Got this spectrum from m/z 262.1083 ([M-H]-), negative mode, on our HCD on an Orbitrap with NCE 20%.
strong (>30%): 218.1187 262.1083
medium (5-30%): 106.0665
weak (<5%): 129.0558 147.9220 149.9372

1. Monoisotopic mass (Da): 263.1158
2. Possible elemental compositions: C12H19F2NOS (+0.1 ppm), C14H17NO4 (-0.7 ppm), C15H18FNS (+4.5 ppm); 7 CHNOPSFCl formulas within 5 ppm
3. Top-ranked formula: C14H17NO4
4. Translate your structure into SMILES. Cc1cc(NC(=O)C2CCOCC2)ccc1C(=O)O
